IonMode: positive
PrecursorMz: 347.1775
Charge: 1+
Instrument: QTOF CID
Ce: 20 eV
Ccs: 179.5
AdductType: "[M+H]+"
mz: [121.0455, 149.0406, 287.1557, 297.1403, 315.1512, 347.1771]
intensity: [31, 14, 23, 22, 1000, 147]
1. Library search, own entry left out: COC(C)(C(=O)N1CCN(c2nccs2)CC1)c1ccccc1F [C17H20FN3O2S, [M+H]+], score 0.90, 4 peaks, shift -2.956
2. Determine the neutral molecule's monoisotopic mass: 346.1693
3. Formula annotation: C19H23FN2O3
4. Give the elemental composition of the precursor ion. C19H24FN2O3+
5. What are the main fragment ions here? 315.1512 C18H20FN2O2+, 121.0455 C8H6F+
6. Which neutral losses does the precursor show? CH4O (methanol) to 315.1512
7. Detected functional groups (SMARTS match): amide; alcohol; methoxy; benzene ring; pyridine; aryl fluoride
8. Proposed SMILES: c1(C(C)(OC)C(=O)NCC(CO)Cc2cccnc2)ccccc1F
